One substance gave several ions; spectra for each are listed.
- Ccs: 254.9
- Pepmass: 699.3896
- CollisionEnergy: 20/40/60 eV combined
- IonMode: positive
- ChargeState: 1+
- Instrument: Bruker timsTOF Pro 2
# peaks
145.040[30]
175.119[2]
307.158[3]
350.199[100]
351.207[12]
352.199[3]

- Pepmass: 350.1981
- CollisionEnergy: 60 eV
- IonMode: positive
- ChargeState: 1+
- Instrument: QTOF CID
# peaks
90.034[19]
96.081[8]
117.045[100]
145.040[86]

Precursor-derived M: 349.1912 from 699.3896 as [2M+H]+; 349.1908 from 350.1981 as [M+H]+.
1. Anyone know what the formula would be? C20H23N5O
2. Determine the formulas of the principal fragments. from the [2M+H]+ precursor, 350.199 C20H24N5O+; 307.158 C18H19N4O+; 145.040 C8H5N2O+
3. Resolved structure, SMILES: CN(CC1CCN(C)C1c1cccnc1)C(=O)c1ccc2[nH]cnc2c1
